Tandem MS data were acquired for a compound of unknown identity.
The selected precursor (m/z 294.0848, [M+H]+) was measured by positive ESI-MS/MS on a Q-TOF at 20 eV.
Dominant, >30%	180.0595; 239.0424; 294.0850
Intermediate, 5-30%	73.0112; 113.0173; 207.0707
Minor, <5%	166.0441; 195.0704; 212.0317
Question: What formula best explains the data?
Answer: C12H15N5S2
Question: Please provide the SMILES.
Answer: C=CCn1c(Sc2nc(CC)ns2)nnc1C1CC1
Question: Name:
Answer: 5-{[5-cyclopropyl-4-(prop-2-en-1-yl)-4H-1,2,4-triazol-3-yl]sulfanyl}-3-ethyl-1,2,4-thiadiazole
